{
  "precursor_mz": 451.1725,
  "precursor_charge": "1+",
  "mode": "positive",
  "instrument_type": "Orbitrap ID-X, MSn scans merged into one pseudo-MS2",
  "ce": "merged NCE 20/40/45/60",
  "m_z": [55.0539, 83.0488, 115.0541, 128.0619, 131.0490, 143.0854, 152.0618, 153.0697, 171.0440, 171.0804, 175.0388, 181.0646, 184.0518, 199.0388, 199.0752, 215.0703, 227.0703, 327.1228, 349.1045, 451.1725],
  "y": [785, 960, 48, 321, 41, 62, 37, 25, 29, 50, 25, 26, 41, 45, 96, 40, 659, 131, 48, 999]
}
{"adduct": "[M+Na]+", "neutral_mass": "428.1835", "formula": "C24H28O7", "fragments": "327.1228 C19H19O5+, 227.0703 C14H11O3+, 199.0752 C13H11O2+, 83.0488 C5H7O+, 55.0539 C4H7+", "np_class": "Shikimates and Phenylpropanoids / Coumarins", "groups": "ester, benzene ring", "name": "Praeruptorin E", "smiles": "CC=C(C)C(=O)OC1C(OC(=O)CC(C)C)c2c(ccc3ccc(=O)oc23)OC1(C)C"}
